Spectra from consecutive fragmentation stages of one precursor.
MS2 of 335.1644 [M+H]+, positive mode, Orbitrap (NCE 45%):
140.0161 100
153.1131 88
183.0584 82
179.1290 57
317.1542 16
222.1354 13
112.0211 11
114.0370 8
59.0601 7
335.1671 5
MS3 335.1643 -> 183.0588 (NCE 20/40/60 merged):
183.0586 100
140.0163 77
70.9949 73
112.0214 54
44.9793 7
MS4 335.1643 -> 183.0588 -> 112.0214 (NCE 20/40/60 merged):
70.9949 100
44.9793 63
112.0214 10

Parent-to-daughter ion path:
C15H23N6OS+ -(C7H12N4)-> C8H11N2OS+ -(C3H5NO)-> C5H6NS+
1. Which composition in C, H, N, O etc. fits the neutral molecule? C15H22N6OS
2. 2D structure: CCNc1cc(NCCNC(=O)c2sc(C)nc2C)nc(C)n1
